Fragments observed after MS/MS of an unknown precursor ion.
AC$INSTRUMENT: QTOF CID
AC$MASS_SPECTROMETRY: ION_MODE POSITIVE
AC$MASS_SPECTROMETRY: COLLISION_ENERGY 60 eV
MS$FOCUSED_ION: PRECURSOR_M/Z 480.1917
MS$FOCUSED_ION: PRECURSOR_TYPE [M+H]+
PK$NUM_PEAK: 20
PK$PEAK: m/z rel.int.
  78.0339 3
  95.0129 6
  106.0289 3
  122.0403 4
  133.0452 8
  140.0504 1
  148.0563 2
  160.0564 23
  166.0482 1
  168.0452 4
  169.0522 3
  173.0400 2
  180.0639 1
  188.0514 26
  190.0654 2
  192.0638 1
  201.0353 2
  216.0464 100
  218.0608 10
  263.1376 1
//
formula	C24H25F4N3O3
name	2,2,2-trifluoro-1-{1'-[6-(2-fluorophenoxy)pyridine-3-carbonyl]-[3,4'-bipiperidin]-1-yl}ethan-1-one
smiles	O=C(c1ccc(Oc2ccccc2F)nc1)N1CCC(C2CCCN(C(=O)C(F)(F)F)C2)CC1
